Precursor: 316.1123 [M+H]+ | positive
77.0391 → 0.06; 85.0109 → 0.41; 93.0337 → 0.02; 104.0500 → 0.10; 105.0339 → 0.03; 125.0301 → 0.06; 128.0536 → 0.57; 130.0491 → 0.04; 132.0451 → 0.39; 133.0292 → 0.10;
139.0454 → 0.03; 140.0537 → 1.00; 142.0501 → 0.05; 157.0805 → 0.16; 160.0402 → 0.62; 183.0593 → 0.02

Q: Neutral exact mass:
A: 315.1041
Q: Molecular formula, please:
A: C16H17N3O2S
Q: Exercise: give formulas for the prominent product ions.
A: 160.0402 C9H6NO2+; 157.0805 C7H13N2S+; 140.0537 C7H10NS+; 132.0451 C8H6NO+; 128.0536 C6H10NS+; 125.0301 C6H7NS+; 104.0500 C7H6N+; 77.0391 C6H5+
Q: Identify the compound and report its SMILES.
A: CCc1nc(CCNC(=O)Cc2noc3ccccc23)cs1
Q: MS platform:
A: Bruker timsTOF Pro 2
Q: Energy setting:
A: 40 eV
Q: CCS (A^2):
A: 172.6
